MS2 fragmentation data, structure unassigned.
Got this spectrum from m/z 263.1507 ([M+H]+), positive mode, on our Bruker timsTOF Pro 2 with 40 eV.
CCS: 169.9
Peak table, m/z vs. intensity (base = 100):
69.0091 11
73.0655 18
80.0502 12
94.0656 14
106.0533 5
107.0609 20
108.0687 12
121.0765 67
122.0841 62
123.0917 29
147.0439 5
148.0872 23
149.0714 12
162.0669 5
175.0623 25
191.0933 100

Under [M+H]+, neutral M equals 263.1507 - 1.0073 = 262.1434 Da.
Q: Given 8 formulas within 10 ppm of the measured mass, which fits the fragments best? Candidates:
C13H18N4O2 +1.7 ppm, 100%
C10H19FN4O3 -2.7 ppm, 38%
C11H23N2O3P -4.6 ppm, 38%
C8H19ClN8 +5.0 ppm, 65%
m/z 73.0655 is explained by C13H18N4O2 as C4H9O+; no subformula of C8H19ClN8 matches it.
Note: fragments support C13H18N4O2 best. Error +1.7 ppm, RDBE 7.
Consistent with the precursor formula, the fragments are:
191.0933 C9H11N4O+, loss of C4H8O
175.0623 C8H7N4O+, loss of C5H12O
123.0917 C7H11N2+, loss of C6H8N2O2
122.0841 C7H10N2+, loss of C6H9N2O2
121.0765 C7H9N2+, loss of C6H10N2O2
107.0609 C6H7N2+, loss of C7H12N2O2
73.0655 C4H9O+, loss of C9H10N4O
Substructures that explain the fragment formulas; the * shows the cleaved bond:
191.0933 *c1noc(-c2cncc(N(C)C)c2)n1
123.0917 *c1cncc(N(C)C)c1
122.0841 *c1cncc(N(C)C)c1
121.0765 *c1cncc(N(C)C)c1
Our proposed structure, COC(C)(C)c1noc(-c2cncc(N(C)C)c2)n1, matches the formula C13H18N4O2.
